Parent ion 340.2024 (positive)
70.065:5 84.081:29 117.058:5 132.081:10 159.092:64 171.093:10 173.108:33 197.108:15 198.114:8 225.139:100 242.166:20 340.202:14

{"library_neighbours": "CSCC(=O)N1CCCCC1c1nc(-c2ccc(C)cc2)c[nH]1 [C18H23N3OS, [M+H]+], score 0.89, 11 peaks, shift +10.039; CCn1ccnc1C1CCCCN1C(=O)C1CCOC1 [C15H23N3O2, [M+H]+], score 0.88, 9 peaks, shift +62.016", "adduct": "[M+H]+", "neutral_mass": "339.1947", "candidate_formulas": "C12H27ClFN7O (+0.5 ppm), C20H25N3O2 (+1.3 ppm), C17H26FN3O3 (-2.1 ppm), C17H29N3O2S (-8.6 ppm); 29 CHNOPSFCl formulas within 10 ppm", "formula": "C20H25N3O2", "precursor_ion": "C20H26N3O2+", "groups": "amide; benzene ring; piperidine; imidazole", "smiles": "Cc1ccc(-c2c[nH]c(C3CCCCN3C(=O)C3CCOC3)n2)cc1", "instrument": "Bruker timsTOF Pro 2", "collision_energy": "40 eV", "ccs": "185.4"}
